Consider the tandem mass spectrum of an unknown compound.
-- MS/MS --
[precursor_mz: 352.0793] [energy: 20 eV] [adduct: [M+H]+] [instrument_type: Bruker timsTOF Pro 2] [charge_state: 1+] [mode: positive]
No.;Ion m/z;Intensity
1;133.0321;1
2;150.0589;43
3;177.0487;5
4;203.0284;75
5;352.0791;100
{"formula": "C15H17N3O3S2", "smiles": "CS(=O)(=O)C1(CNC(=O)Nc2cc(-c3ccccc3)ns2)CC1"}
